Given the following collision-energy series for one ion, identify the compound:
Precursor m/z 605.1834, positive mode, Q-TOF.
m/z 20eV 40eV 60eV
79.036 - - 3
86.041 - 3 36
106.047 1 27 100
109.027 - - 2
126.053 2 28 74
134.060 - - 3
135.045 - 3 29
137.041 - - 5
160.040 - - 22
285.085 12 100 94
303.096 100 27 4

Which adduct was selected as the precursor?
[2M+H]+
List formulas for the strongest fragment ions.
126.053 C4H7F3N+; 106.047 C4H6F2N+; 86.041 C4H5FN+
Identify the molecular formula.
C13H13F3N2O3
Give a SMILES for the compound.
O=C(NCc1cccc(C(=O)O)c1)NC1CC1C(F)(F)F
